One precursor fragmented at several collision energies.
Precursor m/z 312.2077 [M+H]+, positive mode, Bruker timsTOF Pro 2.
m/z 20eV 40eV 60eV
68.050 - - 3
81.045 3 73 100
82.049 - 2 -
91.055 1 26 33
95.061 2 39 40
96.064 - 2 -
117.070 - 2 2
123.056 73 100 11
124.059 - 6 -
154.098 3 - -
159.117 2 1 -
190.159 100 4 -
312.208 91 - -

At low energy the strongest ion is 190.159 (C13H20N+), but at high energy 81.045 (C4H5N2+) outgrows it.
Interpreted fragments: 190.159 C13H20N+; 123.056 C6H7N2O+; 95.061 C5H7N2+; 91.055 C7H7+; 81.045 C4H5N2+
What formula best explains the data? C19H25N3O
Candidate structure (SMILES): CN(C(=O)CCc1c[nH]cn1)C1CCCC1Cc1ccccc1
Can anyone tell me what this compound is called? N-(2-benzylcyclopentyl)-3-(1H-imidazol-4-yl)-N-methylpropanamide
